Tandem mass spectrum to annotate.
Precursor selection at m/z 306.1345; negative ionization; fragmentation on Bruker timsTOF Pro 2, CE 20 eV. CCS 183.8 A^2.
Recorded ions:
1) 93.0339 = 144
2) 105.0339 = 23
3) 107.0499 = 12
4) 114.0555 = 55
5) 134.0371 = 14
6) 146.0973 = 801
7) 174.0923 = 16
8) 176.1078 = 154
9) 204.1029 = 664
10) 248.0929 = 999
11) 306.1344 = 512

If [M-H]- is correct, the neutral compound is 306.1345 + 1.0073 = 307.1418 Da.
formula_candidates=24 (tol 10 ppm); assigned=C16H21NO5; error=-0.6 ppm; rdbe=7
Main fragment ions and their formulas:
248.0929 C13H14NO4-, loss of C3H6O
204.1029 C12H14NO2-, loss of C4H6O3
176.1078 C11H14NO-, loss of C5H6O4
146.0973 C10H12N-, loss of C6H8O5
114.0555 C5H8NO2-, loss of C11H12O3
93.0339 C6H5O-, loss of C10H15NO4
What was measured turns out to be O(c1ccccc1)C(C(=O)N1CC(C)(C(=O)O)C1)C(C)(C)O, i.e. C16H21NO5.
